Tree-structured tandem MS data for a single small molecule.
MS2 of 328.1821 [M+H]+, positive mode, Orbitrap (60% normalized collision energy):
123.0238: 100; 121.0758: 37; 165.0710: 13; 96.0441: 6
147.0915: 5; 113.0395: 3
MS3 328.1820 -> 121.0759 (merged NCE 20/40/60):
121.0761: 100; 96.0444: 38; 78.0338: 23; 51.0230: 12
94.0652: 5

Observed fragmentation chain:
C19H23FN3O+ -(C12H14FNO)-> C7H9N2+
{"formula": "C19H22FN3O", "class": "Organic oxygen compounds > Organooxygen compounds > Carbonyl compounds", "name": "Azaperone", "smiles": "O=C(CCCN1CCN(c2ccccn2)CC1)c1ccc(F)cc1"}
